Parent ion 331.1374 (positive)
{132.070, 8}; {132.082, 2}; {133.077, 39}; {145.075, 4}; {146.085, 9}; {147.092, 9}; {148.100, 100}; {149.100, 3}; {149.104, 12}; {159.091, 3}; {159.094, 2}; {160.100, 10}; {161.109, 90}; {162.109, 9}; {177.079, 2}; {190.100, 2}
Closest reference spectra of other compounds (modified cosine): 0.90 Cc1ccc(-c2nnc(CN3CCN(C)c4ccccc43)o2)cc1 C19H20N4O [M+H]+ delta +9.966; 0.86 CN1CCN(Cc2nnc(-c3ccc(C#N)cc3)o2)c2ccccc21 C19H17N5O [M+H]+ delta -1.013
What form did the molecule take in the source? [M+H]+
Monoisotopic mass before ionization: 330.1304
Which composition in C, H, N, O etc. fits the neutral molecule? C14H17F3N4O2
Write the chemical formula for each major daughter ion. 145.075 C9H9N2+
Resolved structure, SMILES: C(=O)(CN1CCN(C)c2ccccc21)NC(=O)NCC(F)(F)F
Which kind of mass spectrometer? Bruker timsTOF Pro 2
Collision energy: 40 eV
CCS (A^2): 173.8
